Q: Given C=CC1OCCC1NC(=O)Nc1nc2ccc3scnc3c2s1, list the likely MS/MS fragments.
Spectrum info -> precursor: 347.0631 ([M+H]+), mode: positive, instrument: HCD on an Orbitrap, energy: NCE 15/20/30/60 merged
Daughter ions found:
moz = [347.063,233.979,208.000,206.968,183.988,180.989,175.020,165.978,149.017,114.091];
abundance = [32,15,100,4,8,12,10,3,6,15];
